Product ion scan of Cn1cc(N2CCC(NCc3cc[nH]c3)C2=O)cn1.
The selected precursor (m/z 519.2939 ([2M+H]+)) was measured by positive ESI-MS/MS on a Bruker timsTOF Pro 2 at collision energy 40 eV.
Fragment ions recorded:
large (>30%)	80.049 181.109 260.150
medium (5-30%)	164.081 179.090 193.109
small (<5%)	183.058
CCS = 232.6
